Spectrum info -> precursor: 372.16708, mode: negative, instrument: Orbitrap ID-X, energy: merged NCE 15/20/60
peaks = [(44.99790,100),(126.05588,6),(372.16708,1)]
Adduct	[M+HCOO]-
Neutral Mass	327.1695
Candidate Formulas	C13H26FNO7 (-1.4 ppm), C17H21N5O2 (-2.0 ppm), C14H30FNO2S2 (-4.0 ppm), C11H26ClN5O4 (+4.7 ppm); 15 CHNOPSFCl formulas within 5 ppm
Formula	C17H21N5O2
Fragments	126.05588 C6H8NO2-
Smiles	CCNC(=O)CCC(=O)N1CC(n2cc(-c3ccccc3)nn2)C1
